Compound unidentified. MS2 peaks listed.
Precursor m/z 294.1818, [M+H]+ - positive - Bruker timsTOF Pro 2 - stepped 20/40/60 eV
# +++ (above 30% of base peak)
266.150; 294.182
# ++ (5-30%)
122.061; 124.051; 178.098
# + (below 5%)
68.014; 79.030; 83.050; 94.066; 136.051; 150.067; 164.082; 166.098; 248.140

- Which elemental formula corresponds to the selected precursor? C15H24N3O3+
- List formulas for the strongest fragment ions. 266.150 C13H20N3O3+; 178.098 C9H12N3O+; 124.051 C5H6N3O+; 122.061 C7H8NO+; 83.050 C5H7O+
- Which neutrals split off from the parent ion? C2H4 (ethylene) to 266.150
- What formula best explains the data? C15H23N3O3
- Calc. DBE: 6
- Enter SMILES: CCOc1cc(N2CC(C)(C)OC3(CCOC3)C2)ncn1
- Name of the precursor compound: 9-(6-ethoxypyrimidin-4-yl)-7,7-dimethyl-2,6-dioxa-9-azaspiro[4.5]decane
